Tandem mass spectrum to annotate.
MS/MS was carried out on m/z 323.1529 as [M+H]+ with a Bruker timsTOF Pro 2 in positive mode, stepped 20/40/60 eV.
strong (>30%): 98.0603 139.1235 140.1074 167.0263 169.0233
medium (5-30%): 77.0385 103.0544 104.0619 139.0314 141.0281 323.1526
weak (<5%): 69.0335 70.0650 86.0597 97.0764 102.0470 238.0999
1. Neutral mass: 322.1448
2. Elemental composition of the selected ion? C17H24ClN2O2+
3. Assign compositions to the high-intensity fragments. 167.0263 C9H8ClO+; 140.1074 C8H14NO+; 139.1235 C8H15N2+
4. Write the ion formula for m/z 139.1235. C8H15N2+
5. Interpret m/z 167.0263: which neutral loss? C8H16N2O
6. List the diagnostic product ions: 77.0385 = phenyl, 70.0650 = pyrrolinium (proline/pyrrolidine immonium)
7. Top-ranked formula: C17H23ClN2O2
8. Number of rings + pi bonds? 7
9. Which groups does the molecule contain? amide; lactam; benzene ring; aryl chloride
10. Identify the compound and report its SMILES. Cc1cc(Cl)c(C(=O)NC(C)CCN2CCCC2=O)cc1C
